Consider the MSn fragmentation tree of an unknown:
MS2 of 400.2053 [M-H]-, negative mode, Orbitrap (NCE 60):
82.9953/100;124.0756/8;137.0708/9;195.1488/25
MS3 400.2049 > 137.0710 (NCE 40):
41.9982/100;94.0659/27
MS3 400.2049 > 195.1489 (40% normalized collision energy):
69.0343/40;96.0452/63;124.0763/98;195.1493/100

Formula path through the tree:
C22H30N3O2S- -(C15H21NOS)-> C7H9N2O-
C22H30N3O2S- -(C11H11NOS)-> C11H19N2O-
formula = C22H31N3O2S
class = N-acylpiperidines
smiles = Cc1cc(C)c(C(=O)N2CCC(CC(=O)NC(c3cccs3)C(C)C)CC2)[nH]1
name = 2-[1-(3,5-DIMETHYL-1H-PYRROLE-2-CARBONYL)PIPERIDIN-4-YL]-N-[2-METHYL-1-(THIOPHEN-2-YL)PROPYL]ACETAMIDE
